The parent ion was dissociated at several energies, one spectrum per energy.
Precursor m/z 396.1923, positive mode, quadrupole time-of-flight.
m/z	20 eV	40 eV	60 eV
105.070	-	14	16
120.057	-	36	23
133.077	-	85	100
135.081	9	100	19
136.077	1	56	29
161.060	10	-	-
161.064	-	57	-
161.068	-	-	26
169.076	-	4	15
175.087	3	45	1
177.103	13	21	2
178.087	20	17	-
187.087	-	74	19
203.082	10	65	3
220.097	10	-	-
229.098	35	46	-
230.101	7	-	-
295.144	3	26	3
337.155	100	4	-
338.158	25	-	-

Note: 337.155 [C20H21N2O3+] is the top peak at low CE, replaced by 133.077 [C8H9N2+] once the energy is high.
adduct: [M+H]+
fragments: 337.155 C20H21N2O3+; 295.144 C18H19N2O2+; 229.098 C13H13N2O2+; 220.097 C12H14NO3+; 203.082 C11H11N2O2+; 187.087 C11H11N2O+; 178.087 C10H12NO2+; 177.103 C10H13N2O+
formula: C22H25N3O4
smiles: COc1ccc(C(CC(=O)Nc2ccc3c(c2)CCN3C(C)=O)NC(C)=O)cc1
